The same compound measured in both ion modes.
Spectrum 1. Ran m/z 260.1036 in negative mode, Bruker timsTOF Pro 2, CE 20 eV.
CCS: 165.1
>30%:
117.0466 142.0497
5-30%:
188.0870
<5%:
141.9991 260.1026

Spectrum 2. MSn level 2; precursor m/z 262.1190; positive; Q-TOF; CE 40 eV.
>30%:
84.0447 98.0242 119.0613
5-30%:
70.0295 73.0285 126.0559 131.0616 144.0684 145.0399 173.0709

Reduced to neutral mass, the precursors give 261.1109 from 260.1036 as [M-H]-; 261.1117 from 262.1190 as [M+H]+.
Give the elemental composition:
C13H15N3O3
Product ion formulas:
from the [M+H]+ precursor, 126.0559 C6H8NO2+; 119.0613 C7H7N2+; 98.0242 C4H4NO2+; 84.0447 C4H6NO+; 73.0285 C3H5O2+
Structure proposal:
O=C(O)CCNC(=O)CCn1cnc2ccccc21
